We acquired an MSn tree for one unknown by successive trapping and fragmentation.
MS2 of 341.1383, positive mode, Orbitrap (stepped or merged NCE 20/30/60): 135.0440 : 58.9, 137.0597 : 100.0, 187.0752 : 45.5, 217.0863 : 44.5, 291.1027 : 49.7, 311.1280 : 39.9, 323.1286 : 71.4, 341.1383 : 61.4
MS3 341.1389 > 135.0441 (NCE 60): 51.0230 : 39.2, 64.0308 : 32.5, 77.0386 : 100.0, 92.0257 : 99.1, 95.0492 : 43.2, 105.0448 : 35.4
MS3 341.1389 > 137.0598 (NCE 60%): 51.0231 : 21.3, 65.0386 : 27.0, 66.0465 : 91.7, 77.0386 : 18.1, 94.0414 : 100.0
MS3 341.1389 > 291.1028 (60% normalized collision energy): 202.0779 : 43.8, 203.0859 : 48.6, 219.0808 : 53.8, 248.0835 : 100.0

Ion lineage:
C20H21O5+ -(C12H14O3)-> C8H7O2+
C20H21O5+ -(C12H12O3)-> C8H9O2+
C20H21O5+ -(CH6O2)-> C19H15O3+
ADDUCT: [M+H-H2O]+
FORMULA: C20H22O6
SMILES: C=C1C(=O)OC2C3C(C)=CC(=O)C3=C(C)C(OC(=O)C(C)=CC)C(O)C12
NAME: Deoxypumilin
